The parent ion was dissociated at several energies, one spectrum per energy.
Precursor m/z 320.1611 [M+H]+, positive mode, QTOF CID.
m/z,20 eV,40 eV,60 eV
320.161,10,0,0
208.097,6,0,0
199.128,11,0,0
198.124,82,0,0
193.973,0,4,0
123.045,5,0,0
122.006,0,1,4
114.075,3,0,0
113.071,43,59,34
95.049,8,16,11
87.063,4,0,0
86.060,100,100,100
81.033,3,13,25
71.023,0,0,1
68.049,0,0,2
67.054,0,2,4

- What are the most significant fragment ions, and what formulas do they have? 198.124 C9H16N3O2+; 113.071 C5H9N2O+; 95.049 C6H7O+; 86.060 C4H8NO+; 81.033 C5H5O+
- State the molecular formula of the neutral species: C16H21N3O4
- Assigned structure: CC(C)c1nnc(C2COCCN2C(=O)CCc2ccoc2)o1
